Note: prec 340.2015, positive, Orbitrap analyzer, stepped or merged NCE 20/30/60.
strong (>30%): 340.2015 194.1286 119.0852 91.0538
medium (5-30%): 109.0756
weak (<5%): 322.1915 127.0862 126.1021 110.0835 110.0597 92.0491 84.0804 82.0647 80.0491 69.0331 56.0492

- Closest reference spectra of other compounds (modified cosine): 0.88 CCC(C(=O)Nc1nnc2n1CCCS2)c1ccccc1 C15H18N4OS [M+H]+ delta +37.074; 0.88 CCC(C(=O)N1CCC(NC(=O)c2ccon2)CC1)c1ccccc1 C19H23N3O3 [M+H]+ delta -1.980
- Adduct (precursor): [M+H]+
- Mass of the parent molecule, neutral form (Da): 339.1947
- Candidate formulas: C20H25N3O2 (-1.3 ppm), C11H27FN7O2P (-1.7 ppm), C13H30FN5S2 (+4.6 ppm); 14 CHNOPSFCl formulas within 5 ppm
- Anyone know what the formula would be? C20H25N3O2
- Ion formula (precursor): C20H26N3O2+
- Predicted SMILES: CCC(C(=O)N1CCC(c2nnc(C3CC3)o2)CC1)c1ccccc1
